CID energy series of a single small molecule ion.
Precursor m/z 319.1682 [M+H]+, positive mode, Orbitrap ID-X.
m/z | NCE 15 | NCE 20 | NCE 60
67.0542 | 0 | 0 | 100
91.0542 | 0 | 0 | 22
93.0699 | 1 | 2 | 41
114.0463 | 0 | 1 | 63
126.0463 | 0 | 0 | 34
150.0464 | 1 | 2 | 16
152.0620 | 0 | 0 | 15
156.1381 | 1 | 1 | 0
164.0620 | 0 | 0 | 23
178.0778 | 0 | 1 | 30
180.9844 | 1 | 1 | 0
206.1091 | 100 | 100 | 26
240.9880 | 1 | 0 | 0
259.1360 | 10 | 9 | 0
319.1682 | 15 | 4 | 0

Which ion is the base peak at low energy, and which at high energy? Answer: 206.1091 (C11H13FN3+) and 67.0542 (C5H7+), respectively.
Give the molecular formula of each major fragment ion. 206.1091 C11H13FN3+; 178.0778 C9H9FN3+; 164.0620 C8H7FN3+; 152.0620 C7H7FN3+; 150.0464 C7H5FN3+; 126.0463 C5H5FN3+; 114.0463 C4H5FN3+; 93.0699 C7H9+
So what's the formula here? C15H19FN6O
Candidate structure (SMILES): COCc1cn(C2CC3CCC(C2)N3c2ncc(F)cn2)nn1
